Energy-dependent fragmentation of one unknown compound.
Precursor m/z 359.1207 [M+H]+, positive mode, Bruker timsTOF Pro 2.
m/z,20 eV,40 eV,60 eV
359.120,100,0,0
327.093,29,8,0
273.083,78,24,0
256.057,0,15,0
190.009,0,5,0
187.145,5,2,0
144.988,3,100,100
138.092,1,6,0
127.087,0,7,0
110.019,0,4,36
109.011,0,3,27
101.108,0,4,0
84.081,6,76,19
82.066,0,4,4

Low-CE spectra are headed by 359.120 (C16H24ClN2O3S+); high-CE spectra are headed by 144.988 (C6H6ClS+).
For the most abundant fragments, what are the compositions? 327.093 C15H20ClN2O2S+; 273.083 C12H18ClN2OS+; 256.057 C12H15ClNOS+; 144.988 C6H6ClS+; 110.019 C6H6S+; 109.011 C6H5S+; 84.081 C5H10N+
Q: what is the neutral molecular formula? C16H23ClN2O3S
Structure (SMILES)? COCCC(=O)N1CCC(NC(=O)C(C)c2ccc(Cl)s2)CC1
